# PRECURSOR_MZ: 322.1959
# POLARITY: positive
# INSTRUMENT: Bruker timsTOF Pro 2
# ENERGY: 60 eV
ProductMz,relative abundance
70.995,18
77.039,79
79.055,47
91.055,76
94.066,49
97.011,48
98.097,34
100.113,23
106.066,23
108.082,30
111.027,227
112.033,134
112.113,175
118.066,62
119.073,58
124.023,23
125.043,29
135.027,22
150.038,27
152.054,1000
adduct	[M+H]+
neutral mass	321.1875
precursor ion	C17H28N3OS+
formula	C17H27N3OS
rdbe	6
smiles	CC1CCCN(C(=O)CN(C)Cc2nc3c(s2)CCCC3)C1
